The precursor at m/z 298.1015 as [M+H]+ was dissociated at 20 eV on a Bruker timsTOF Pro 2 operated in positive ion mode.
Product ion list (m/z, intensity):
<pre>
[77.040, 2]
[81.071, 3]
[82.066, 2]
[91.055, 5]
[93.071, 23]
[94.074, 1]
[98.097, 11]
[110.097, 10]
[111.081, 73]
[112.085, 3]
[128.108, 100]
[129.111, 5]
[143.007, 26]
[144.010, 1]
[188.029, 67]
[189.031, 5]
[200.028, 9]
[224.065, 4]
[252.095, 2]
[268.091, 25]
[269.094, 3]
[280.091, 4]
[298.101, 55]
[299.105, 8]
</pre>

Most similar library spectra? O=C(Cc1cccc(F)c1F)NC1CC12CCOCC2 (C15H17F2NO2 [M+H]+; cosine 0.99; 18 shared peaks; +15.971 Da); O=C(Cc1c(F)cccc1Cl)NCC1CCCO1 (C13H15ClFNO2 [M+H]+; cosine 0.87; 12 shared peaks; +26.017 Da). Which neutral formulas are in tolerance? C13H13F6N (-3.3 ppm), C15H17ClFNO2 (+3.5 ppm), C8H11F4N7O (-6.4 ppm), C11H21FNO3PS (-7.3 ppm), C9H12FN9S (+7.3 ppm); 36 CHNOPSFCl formulas within 10 ppm. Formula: C15H17ClFNO2. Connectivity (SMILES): O=C(Cc1cccc(Cl)c1F)NC1CC12CCOCC2.
